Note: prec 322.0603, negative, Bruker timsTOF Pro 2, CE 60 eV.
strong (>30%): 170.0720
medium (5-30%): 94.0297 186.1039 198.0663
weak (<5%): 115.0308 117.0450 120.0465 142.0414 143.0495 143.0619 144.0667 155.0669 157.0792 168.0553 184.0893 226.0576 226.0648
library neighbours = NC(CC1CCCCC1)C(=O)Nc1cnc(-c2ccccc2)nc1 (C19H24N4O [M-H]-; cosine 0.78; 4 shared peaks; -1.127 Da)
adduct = [M-H]-
formula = C14H14ClN3O4
smiles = CC(C)c1ncc(Cl)c(C(=O)NCc2ccc(C(=O)O)o2)n1
